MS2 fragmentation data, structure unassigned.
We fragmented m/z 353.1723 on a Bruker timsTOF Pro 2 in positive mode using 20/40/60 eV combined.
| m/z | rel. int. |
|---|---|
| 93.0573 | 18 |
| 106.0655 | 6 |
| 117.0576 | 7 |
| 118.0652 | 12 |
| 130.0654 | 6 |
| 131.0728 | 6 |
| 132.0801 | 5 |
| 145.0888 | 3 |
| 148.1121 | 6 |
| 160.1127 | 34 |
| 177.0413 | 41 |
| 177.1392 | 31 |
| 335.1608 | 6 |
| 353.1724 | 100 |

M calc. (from [M+H]+): 353.1723 - 1.0073 = 352.1650 Da
formula_candidates=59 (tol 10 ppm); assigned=C18H20N6O2; error=+0.7 ppm; rdbe=12
Sub-formulas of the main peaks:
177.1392 C11H17N2+, loss of C7H4N4O2
177.0413 C7H5N4O2+, loss of C11H16N2
160.1127 C11H14N+, loss of C7H7N5O2
118.0652 C8H8N+, loss of C10H13N5O2
93.0573 C6H7N+, loss of C12H14N5O2
Hence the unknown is Cn1cnc2c(C(=O)N3CCCC3CCc3ccccn3)n[nH]c2c1=O, corresponding to C18H20N6O2.
